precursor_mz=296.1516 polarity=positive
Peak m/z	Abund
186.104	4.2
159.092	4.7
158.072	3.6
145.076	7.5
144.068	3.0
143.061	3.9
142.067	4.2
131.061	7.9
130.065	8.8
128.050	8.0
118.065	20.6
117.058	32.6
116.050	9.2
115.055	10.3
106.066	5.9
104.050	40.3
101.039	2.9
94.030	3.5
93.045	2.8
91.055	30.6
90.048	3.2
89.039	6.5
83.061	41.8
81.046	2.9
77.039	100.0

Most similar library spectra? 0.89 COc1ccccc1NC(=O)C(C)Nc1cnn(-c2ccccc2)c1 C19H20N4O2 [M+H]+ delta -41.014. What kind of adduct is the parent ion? [M+H]+. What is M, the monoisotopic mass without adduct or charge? 295.1433. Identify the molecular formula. C16H17N5O. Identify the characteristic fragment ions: 77.039 = phenyl. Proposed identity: N-[1-(3-cyclopropyl-1,2,4-oxadiazol-5-yl)ethyl]-1-phenyl-1H-pyrazol-4-amine. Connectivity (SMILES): CC(Nc1cnn(-c2ccccc2)c1)c1nc(C2CC2)no1. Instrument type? Bruker timsTOF Pro 2. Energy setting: 60 eV. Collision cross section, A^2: 173.6.
